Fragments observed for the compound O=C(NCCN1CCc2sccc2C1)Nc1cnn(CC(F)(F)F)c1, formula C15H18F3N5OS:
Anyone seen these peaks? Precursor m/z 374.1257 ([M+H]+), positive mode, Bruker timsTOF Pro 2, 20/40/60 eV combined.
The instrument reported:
73.0767 / 37 = C3H9N2+, 99.0560 / 30 = C4H7N2O+, 110.0222 / 33, 164.0443 / 36 = C5H5F3N3+, 166.0679 / 111 = C9H12NS+, 183.0962 / 309, 209.0753 / 25, 235.0812 / 840 = C8H10F3N4O+, 264.1071 / 138 = C9H13F3N5O+, 374.1260 / 999 = C15H19F3N5OS+
CCS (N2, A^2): 188.2
